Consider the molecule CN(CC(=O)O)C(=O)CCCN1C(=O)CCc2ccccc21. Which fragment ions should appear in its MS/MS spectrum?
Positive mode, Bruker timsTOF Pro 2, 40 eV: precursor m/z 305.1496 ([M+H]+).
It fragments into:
132.081	75	C9H10N+
148.076	22	C9H10NO+
158.082	18	C7H12NO3+
160.076	59	C10H10NO+
170.097	57	C12H12N+
172.111	13	C12H14N+
174.092	29	C11H12NO+
188.108	100	C12H14NO+
216.103	51	C13H14NO2+
Ion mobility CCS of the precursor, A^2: 169.1
